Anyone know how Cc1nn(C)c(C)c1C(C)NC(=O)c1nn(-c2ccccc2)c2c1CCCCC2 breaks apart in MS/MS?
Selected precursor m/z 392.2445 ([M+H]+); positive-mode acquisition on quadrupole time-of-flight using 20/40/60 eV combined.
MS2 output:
#Ion m/z;Abund;ion
137.1082;1.00;C8H13N2+
239.1186;0.42;C15H15N2O+
282.1607;0.22;C17H20N3O+
111.0924;0.06;C6H11N2+
392.2454;0.02;C23H30N5O+
